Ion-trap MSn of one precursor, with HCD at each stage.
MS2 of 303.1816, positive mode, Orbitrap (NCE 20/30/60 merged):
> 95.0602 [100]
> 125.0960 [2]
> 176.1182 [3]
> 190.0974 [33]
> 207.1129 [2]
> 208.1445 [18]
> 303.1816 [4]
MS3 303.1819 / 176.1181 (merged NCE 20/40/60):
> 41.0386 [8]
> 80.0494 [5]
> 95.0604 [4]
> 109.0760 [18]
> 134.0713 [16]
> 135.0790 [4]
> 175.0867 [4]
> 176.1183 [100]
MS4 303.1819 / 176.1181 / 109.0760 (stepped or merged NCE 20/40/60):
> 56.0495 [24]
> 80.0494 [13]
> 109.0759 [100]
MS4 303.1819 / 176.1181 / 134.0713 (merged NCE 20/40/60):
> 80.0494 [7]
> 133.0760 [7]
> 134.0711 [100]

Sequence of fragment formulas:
C16H23N4O2+, minus C6H9NO2 gives C10H14N3+, minus C4H5N gives C6H9N2+
C16H23N4O2+, minus C6H9NO2 gives C10H14N3+, minus C3H6 gives C7H8N3+
Question: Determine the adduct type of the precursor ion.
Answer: [M+H]+
Question: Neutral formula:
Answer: C16H22N4O2
Question: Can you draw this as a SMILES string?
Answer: O(C)C1CC(COc2cccnc2)N(Cc2ccnn2C)C1
